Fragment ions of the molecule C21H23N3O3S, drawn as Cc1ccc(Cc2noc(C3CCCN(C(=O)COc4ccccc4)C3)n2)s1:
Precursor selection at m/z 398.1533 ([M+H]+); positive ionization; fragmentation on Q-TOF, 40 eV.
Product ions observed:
mz:77.0393, ab:66; mz:79.0549, ab:27; mz:84.0814, ab:29; mz:94.0657, ab:79; mz:96.0814, ab:24; mz:107.0497, ab:126; mz:111.0268, ab:999; mz:113.0296, ab:28; mz:124.0764, ab:34; mz:152.0715, ab:159; mz:153.0487, ab:150; mz:190.1234, ab:40; mz:247.0908, ab:21
Collision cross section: 188.8
